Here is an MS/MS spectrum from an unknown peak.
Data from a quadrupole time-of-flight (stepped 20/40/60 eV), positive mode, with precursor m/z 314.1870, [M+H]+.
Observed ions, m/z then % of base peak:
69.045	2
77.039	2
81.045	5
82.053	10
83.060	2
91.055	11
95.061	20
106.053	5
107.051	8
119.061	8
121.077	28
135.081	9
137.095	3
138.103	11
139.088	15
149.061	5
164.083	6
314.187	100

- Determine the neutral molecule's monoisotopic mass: 313.1790
- Precursor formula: C18H24N3O2+
- Dominant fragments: 121.077 C7H9N2+; 95.061 C5H7N2+; 91.055 C7H7+
- formula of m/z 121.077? C7H9N2+
- Precursor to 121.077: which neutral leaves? C11H15NO2
- Notable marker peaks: 91.055 = benzyl/tropylium
- Suggest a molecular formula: C18H23N3O2
- RDBE: 9
- Substructures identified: amide; benzene ring; imidazole
- Connectivity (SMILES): CCOc1ccccc1CCC(=O)NC1CCc2nccn2C1
